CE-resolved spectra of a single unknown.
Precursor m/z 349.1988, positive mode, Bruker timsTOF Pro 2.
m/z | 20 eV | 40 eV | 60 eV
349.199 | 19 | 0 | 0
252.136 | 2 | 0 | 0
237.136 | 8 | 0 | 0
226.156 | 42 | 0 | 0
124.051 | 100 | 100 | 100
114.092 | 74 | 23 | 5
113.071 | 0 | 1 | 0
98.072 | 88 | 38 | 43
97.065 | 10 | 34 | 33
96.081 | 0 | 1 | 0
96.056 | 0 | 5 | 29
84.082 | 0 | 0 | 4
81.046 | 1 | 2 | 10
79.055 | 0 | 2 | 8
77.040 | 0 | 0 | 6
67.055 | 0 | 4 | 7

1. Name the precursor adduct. [M+H]+
2. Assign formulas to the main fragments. 226.156 C11H20N3O2+, 124.051 C5H6N3O+, 114.092 C6H12NO+, 98.072 C4H8N3+, 97.065 C6H9O+, 96.056 C4H6N3+
3. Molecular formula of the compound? C16H24N6O3
4. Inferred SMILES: CC(C)c1noc(C(NC(=O)Nc2ccn(C)n2)C2CCOCC2)n1
